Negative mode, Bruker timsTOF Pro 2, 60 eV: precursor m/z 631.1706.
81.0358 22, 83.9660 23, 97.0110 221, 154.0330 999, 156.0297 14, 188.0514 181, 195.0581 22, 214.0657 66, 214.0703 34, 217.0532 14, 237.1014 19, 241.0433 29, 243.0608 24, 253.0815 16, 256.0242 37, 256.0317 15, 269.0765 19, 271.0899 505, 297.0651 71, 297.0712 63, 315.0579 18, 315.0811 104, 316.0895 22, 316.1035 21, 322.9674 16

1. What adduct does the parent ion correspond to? [2M-H]-
2. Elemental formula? C16H16N2O3S
3. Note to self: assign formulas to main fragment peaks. 315.0811 C16H15N2O3S-
4. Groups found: carboxylic acid, amide, benzene ring, thiazole
5. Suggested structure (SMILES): Cc1ccccc1-c1nc(C(=O)N(CC(=O)O)C2CC2)cs1
